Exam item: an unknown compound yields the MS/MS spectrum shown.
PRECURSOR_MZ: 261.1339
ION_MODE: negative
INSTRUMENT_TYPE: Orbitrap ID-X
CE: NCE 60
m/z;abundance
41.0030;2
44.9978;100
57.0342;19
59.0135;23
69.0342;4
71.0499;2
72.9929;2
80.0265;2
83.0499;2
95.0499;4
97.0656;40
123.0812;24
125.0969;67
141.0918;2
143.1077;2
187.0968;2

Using [M+HCOO]-, the arithmetic 261.1339 - 44.9982 gives 216.1357 Da for M.
Entry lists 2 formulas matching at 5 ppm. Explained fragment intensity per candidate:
C11H20O4 -2.1 ppm, 100%
C12H21FS +4.2 ppm, 99%
Candidate C11H20O4 preferred (-2.1 ppm, RDBE 2); candidates such as C12H21FS achieve the same coverage only with more heteroatom kinds.
Fragment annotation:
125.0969 C8H13O-, loss of C4H8O5
123.0812 C8H11O-, loss of C4H10O5
97.0656 C6H9O-, loss of C6H12O5
95.0499 C6H7O-, loss of C6H14O5
59.0135 C2H3O2-, loss of C10H18O4; acetate or sugar cross-ring ion
57.0342 C3H5O-, loss of C9H16O5
44.9978 CHO2-, loss of C11H20O4
Class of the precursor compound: Lipids and lipid-like molecules > Fatty Acyls > Fatty alcohols
Best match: CCCCCC(O)C1CC(CO)OC1=O [C11H20O4]
